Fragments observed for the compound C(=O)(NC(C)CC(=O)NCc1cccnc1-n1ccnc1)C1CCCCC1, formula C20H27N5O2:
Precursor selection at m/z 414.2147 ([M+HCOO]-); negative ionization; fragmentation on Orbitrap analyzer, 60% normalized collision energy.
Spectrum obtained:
large, above 30% of base peak | 67.0296,172.0874
medium, 5-30% | 144.0561,126.0919,131.0609,44.9977,41.9981,93.0453
